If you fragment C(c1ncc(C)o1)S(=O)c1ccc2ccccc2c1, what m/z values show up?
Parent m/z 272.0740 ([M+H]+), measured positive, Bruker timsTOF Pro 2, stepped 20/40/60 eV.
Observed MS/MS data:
strong (>30%): 97.0527
medium (5-30%): 96.0448 159.0265 184.0345 221.0839 254.0637
weak (<5%): 82.0293 115.0546 210.0365 211.0449 215.0537
CCS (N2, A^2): 237.8
